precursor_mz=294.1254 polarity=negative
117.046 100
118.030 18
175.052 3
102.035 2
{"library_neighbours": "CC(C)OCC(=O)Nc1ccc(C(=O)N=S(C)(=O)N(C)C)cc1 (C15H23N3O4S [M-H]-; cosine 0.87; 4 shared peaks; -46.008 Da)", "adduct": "[M-H]-", "candidate_formulas": "C11H23Cl2N5 (-1.3 ppm), C17H17N3O2 (+2.0 ppm), C16H22ClNO2 (-4.2 ppm), C12H17F4N3O (+6.4 ppm), C10H14FN9O (+7.3 ppm); 22 CHNOPSFCl formulas within 10 ppm", "formula": "C17H17N3O2", "fragments": "118.030 C7H4NO-, 117.046 C7H5N2-", "smiles": "c1(NCc2ccccc2OCC(=O)NC)ccc(C#N)cc1", "instrument": "Bruker timsTOF Pro 2", "collision_energy": "40 eV", "ccs": "170.3"}
